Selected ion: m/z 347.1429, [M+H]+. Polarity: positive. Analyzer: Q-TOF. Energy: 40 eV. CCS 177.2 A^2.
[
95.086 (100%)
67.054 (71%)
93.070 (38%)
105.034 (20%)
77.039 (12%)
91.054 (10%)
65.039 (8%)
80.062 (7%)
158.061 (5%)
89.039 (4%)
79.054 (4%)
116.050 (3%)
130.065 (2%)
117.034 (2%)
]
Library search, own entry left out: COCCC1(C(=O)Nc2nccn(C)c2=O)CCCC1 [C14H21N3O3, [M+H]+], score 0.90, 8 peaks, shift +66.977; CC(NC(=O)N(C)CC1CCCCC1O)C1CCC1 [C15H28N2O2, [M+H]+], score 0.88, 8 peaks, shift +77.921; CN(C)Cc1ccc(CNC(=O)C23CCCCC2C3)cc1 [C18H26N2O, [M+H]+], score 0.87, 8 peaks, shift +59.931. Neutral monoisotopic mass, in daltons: 346.1351. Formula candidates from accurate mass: C11H28ClN4O2PS (-0.8 ppm), C13H25F3N2OS2 (-1.2 ppm), C18H22N2O3S (+1.5 ppm), C13H29Cl2N2O2P (+3.6 ppm), C20H20F2O3 (-7.0 ppm); 78 CHNOPSFCl formulas within 10 ppm. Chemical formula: C18H22N2O3S. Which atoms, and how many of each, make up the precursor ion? C18H23N2O3S+. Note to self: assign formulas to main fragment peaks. 158.061 C10H8NO+; 95.086 C7H11+; 93.070 C7H9+; 91.054 C7H7+; 80.062 C6H8+; 77.039 C6H5+; 67.054 C5H7+; 65.039 C5H5+. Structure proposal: Cc1nc(S(=O)(=O)N(C)C(C2CC2)C2CC2)c(-c2ccccc2)o1.
